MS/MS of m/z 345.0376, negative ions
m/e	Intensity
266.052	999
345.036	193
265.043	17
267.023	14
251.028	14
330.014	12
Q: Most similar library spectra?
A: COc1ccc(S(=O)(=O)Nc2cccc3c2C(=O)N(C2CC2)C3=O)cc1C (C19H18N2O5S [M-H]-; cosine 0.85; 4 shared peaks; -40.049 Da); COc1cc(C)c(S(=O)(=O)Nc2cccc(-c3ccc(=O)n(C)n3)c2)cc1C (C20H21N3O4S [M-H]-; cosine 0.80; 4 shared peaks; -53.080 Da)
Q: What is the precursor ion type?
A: [M-H]-
Q: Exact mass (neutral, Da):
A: 346.0446
Q: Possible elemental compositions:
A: C16H14N2O3S2 (+0.8 ppm), C19H5F3N4 (-5.1 ppm), C11H18ClF2N2O2PS (-9.9 ppm); 132 CHNOPSFCl formulas within 10 ppm
Q: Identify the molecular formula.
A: C16H14N2O3S2
Q: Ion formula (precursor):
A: C16H13N2O3S2-
Q: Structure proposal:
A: CS(=O)(=O)c1ccc(C=C(C)c2nc3sccc3c(=O)[nH]2)cc1
Q: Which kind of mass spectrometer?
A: Bruker timsTOF Pro 2
Q: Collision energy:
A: 40 eV
Q: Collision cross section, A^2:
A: 188.7
